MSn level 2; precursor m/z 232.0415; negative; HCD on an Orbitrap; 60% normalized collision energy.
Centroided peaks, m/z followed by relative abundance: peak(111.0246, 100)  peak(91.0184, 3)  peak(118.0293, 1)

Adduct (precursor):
[M-H]-
Molecular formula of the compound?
C12H8FNO3
For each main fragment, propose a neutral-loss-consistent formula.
111.0246 C6H4FO-, 91.0184 C6H3O-
Present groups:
carboxylic acid, benzene ring, pyridine, aryl fluoride
Write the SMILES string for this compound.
O=C(O)c1ccc(Oc2ccccc2F)nc1
